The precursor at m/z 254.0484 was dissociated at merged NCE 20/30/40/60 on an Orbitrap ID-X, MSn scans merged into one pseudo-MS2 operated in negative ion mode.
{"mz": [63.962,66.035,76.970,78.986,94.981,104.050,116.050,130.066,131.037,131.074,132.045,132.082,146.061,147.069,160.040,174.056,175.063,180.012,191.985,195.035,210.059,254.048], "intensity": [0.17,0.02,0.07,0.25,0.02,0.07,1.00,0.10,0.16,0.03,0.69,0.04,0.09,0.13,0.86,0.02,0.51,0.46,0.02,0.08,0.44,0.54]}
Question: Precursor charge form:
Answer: [M-H]-
Question: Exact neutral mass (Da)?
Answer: 255.0565
Question: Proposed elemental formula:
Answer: C11H13NO4S
Question: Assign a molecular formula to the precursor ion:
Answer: C11H12NO4S-
Question: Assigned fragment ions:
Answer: 210.059 C10H12NO2S-, 180.012 C8H6NO2S-, 175.063 C10H9NO2-, 160.040 C9H6NO2-, 132.045 C8H6NO-, 116.050 C8H6N-, 78.986 CH3O2S-, 63.962 O2S-
Question: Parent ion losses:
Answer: CO2 (carbon dioxide) to 210.059
Question: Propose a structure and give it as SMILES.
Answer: CC1Cc2cc(C(=O)O)ccc2N1S(C)(=O)=O
